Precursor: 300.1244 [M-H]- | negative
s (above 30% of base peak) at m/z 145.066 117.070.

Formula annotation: C17H19NO4. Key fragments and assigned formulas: 145.066 C10H9O-, 117.070 C9H9-. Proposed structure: Cc1c(C(=O)N2CCC(C)(C(=O)O)C2)oc2c(C)cccc12. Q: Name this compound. 1-(3,7-dimethyl-1-benzofuran-2-carbonyl)-3-methylpyrrolidine-3-carboxylic acid. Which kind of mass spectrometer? Bruker timsTOF Pro 2. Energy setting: 40 eV. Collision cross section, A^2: 250.5.
